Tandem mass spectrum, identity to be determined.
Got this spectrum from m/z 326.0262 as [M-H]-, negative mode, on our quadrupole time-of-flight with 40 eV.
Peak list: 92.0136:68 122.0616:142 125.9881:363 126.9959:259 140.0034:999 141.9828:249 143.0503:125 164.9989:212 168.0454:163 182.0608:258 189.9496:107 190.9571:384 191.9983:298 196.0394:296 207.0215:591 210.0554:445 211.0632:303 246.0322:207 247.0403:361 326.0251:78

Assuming [M-H]-, what neutral mass results? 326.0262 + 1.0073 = 327.0335 Da.
Formula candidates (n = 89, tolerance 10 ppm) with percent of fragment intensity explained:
C14H14ClNO4S +0.8 ppm, 100%
C13H14NO5PS +1.4 ppm, 100%
C13H12ClFN3O2P -1.5 ppm, 100%
C8H9F3N5O4P -2.9 ppm, 100%
C9H15Cl2N5O2S +3.4 ppm, 100%
Equal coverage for C14H14ClNO4S and C13H14NO5PS in the MS/MS; the formula we report is C14H14ClNO4S (+0.8 ppm, RDBE 8).
Formulas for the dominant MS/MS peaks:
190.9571 C6H4ClO3S-, loss of C8H9NO
189.9496 C6H3ClO3S-, loss of C8H10NO
126.9959 C6H4ClO-, loss of C8H9NO3S
122.0616 C7H8NO-, loss of C7H5ClO3S
Fragment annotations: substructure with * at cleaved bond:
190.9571 *Oc1ccc(S(*)(=O)=O)cc1Cl
189.9496 *Oc1ccc(S(*)(=O)=O)cc1Cl
126.9959 *Oc1ccc(*)cc1Cl
122.0616 *Nc1ccc(C)c(O)c1
The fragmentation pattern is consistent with Oc1cc(NS(=O)(=O)c2ccc(OC)c(Cl)c2)ccc1C, formula C14H14ClNO4S.
